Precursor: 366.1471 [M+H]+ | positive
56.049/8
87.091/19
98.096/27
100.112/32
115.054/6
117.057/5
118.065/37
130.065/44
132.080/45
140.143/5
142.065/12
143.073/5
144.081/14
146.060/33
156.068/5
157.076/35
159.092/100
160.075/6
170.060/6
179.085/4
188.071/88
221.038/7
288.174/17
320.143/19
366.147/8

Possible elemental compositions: C18H24NO5P (+1.7 ppm), C15H25F2N3OS2 (-2.4 ppm), C17H23N3O4S (-3.0 ppm), C25H19NO2 (-4.8 ppm); 43 CHNOPSFCl formulas within 5 ppm
What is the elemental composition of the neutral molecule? C17H23N3O4S
Which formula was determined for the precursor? C17H24N3O4S+
The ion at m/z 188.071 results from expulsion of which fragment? C6H14N2O2S
Structure, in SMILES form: CC1CCN(S(=O)(=O)NC(Cc2c[nH]c3ccccc23)C(=O)O)CC1
Instrument: Orbitrap ID-X
Which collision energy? NCE 20/30/60 merged
